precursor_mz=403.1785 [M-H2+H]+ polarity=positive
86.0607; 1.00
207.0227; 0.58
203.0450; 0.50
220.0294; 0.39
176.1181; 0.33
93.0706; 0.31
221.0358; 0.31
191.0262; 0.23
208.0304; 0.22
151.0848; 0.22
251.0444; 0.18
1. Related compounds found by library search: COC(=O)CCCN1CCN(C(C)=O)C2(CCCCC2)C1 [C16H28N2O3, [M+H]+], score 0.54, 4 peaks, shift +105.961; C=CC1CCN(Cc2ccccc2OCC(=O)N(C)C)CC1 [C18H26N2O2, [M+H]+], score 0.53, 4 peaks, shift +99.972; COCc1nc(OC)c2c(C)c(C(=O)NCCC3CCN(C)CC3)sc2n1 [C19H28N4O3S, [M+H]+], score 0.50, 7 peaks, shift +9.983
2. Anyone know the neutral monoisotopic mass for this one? 404.1882
3. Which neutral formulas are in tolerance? C14H31Cl2FN6O2 (-0.2 ppm), C12H27ClF2N8O3 (+1.5 ppm), C20H28N4O3S (-3.3 ppm), C12H30ClFN8O2S (-4.0 ppm); 119 CHNOPSFCl formulas within 10 ppm
4. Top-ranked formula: C20H28N4O3S
5. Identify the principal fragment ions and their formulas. 220.0294 C10H8N2O2S+; 93.0706 C7H9+; 86.0607 C4H8NO+
6. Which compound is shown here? 8-[4-methoxy-2-(methoxymethyl)-5-methylthieno[2,3-d]pyrimidine-6-carbonyl]-1-methyl-1,8-diazaspiro[4.5]decane
7. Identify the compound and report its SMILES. COCc1nc(OC)c2c(C)c(C(=O)N3CCC4(CCCN4C)CC3)sc2n1
8. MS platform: Bruker timsTOF Pro 2
9. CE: 60 eV
10. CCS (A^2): 208.6
